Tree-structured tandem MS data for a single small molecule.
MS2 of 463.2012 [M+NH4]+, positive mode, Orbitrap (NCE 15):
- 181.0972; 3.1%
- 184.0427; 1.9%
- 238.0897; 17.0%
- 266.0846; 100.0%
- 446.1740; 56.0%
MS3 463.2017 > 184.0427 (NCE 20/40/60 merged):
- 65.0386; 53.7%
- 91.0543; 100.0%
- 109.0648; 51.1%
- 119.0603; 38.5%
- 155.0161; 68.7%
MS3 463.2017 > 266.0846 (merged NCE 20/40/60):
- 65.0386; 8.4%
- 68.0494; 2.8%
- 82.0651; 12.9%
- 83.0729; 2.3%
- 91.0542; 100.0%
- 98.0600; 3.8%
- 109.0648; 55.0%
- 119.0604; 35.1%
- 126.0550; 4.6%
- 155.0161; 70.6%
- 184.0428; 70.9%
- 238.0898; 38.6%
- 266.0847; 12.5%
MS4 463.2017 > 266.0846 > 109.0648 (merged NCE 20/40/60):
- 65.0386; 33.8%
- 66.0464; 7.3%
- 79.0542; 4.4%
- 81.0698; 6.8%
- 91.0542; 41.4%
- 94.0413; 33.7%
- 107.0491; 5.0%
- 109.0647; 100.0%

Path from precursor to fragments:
C22H31N4O5S+ -(C14H21N3O3)-> C8H10NO2S+
C22H31N4O5S+ -(C9H15N3O2)-> C13H16NO3S+
Q: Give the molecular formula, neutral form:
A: C22H27N3O5S
Q: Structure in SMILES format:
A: CCOC(=O)Nc1ccc(NC(=O)C2CCN(S(=O)(=O)c3ccc(C)cc3)CC2)cc1
